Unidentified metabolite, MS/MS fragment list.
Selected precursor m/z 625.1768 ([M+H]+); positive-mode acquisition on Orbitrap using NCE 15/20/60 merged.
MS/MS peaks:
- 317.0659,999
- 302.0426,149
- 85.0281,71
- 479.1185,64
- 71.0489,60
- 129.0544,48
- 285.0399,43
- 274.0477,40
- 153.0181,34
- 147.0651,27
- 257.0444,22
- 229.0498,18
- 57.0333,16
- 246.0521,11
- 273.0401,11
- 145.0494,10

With [M+H]+ as the ion type, we get M = 625.1768 - 1.0073 = 624.1695.
Filtering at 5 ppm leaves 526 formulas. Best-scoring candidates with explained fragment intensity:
C24H29ClN8O10 0.0 ppm, 100%
C30H26F6N2O6 0.0 ppm, 100%
C23H29N8O11P +0.3 ppm, 100%
C28H32O16 +0.8 ppm, 100%
Equal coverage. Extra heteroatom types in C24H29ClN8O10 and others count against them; C28H32O16 stands (+0.8 ppm, RDBE 13).
Fragment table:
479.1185 C22H23O12+, loss of an anhydro-deoxyhexose (C6H10O4)
317.0659 C16H13O7+, loss of C12H20O9
302.0426 C15H10O7+, loss of C13H23O9
285.0399 C15H9O6+, loss of C13H24O10
274.0477 C14H10O6+, loss of C14H23O10
153.0181 C7H5O4+, loss of C21H28O12; flavonoid A-ring RDA ion (1,3A+)
129.0544 C6H9O3+, loss of C22H24O13
85.0281 C4H5O2+, loss of C24H28O14
71.0489 C4H7O+, loss of C24H26O15
The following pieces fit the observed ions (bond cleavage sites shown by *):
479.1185 *OCC1OC(Oc2c(-c3ccc(O)c(OC)c3)oc3cc(O)cc(O)c3c2=O)C(O)C(O)C1O
317.0659 *Oc1c(-c2ccc(O)c(OC)c2)oc2cc(O)cc(O)c2c1=O
302.0426 *Oc1cc(-c2oc3cc(O)cc(O)c3c(=O)c2O*)ccc1O
85.0281 *C(C)C(O)C(*)O
Pathway/superclass/class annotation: Shikimates and Phenylpropanoids > Flavonoids
Organisms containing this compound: Calendula officinalis, Ginkgo biloba, Artemisia capillaris, Nitraria retusa and others
The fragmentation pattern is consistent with c1cc(-c2oc3cc(O)cc(O)c3c(=O)c2OC2OC(COC3OC(C)C(O)C(O)C3O)C(O)C(O)C2O)cc(OC)c1O, formula C28H32O16.
